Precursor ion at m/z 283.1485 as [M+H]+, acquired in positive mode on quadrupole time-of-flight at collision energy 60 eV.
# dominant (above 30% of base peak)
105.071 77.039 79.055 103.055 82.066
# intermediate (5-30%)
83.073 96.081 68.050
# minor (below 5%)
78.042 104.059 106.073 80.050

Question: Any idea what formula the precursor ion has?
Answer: C14H23N2O2S+
Question: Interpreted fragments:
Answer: 105.071 C8H9+; 79.055 C6H7+; 77.039 C6H5+
Question: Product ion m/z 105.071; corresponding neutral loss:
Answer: C6H14N2O2S
Question: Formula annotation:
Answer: C14H22N2O2S
Question: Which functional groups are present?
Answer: secondary amine; sulfonamide; benzene ring; pyrrolidine
Question: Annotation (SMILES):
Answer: N1(S(=O)(=O)c2cc(C)ccc2C)CCC(CNC)C1
Question: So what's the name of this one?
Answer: {[1-(2,5-dimethylbenzenesulfonyl)pyrrolidin-3-yl]methyl}(methyl)amine
